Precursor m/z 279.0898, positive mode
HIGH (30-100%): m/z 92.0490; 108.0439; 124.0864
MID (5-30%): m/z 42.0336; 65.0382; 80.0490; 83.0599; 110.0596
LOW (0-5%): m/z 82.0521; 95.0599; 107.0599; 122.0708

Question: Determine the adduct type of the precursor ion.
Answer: [M+H]+
Question: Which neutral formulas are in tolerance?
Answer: C6H17Cl2FN6O (+0.1 ppm), C11H19Cl2F3 (+3.4 ppm), C12H11FN4O3 (+3.6 ppm), C12H14N4O2S (-4.4 ppm); 18 CHNOPSFCl formulas within 5 ppm
Question: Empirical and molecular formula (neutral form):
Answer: C12H14N4O2S
Question: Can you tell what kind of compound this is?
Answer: Benzenoids > Benzene and substituted derivatives > Benzenesulfonamides
Question: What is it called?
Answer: Sulfisomidine
Question: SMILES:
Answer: Cc1cc(NS(=O)(=O)c2ccc(N)cc2)nc(C)n1
Question: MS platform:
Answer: Orbitrap ID-X
Question: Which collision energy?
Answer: NCE 60
